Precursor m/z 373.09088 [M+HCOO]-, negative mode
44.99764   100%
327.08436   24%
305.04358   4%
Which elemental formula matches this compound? C14H20N2O3S2. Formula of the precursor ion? C15H21N2O5S2-. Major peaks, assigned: 327.08436 C14H19N2O3S2-. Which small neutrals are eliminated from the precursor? CH2O2 (formic acid from the adduct) to 327.08436. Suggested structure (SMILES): S(=O)(=O)(C1CC1)N1CCC(CNC(=O)c2ccsc2)CC1. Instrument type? Orbitrap ID-X. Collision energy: NCE 20.
